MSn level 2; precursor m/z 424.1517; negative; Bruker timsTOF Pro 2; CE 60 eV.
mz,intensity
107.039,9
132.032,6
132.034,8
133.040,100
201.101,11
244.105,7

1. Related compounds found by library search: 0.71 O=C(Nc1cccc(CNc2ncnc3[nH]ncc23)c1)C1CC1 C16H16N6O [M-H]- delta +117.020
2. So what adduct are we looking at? [M+HCOO]-
3. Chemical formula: C21H21N3O4
4. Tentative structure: NC(=O)C(OC(=O)C1CCN(c2nc3ccccc3o2)CC1)c1ccccc1
